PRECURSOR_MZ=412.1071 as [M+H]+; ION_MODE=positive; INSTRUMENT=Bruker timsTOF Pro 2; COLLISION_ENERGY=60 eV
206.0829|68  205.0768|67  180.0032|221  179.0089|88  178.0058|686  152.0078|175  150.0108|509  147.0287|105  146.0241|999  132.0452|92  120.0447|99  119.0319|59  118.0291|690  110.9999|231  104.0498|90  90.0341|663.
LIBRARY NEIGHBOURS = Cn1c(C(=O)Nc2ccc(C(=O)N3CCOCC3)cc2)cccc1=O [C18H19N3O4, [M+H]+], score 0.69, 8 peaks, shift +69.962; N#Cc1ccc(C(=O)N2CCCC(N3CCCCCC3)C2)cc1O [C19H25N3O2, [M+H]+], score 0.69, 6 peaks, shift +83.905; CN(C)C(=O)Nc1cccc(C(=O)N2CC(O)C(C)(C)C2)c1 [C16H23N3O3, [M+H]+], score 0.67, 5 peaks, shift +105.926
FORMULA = C21H18ClN3O4
FRAGMENTS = 178.0058 C9H5ClNO+; 150.0108 C8H5ClN+; 146.0241 C8H4NO2+; 132.0452 C8H6NO+; 120.0447 C7H6NO+; 118.0291 C7H4NO+; 110.9999 C6H4Cl+; 90.0341 C6H4N+
SMILES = O=C(Nc1cccc(C(=O)N2CCOCC2)c1)c1cc(-c2cccc(Cl)c2)no1
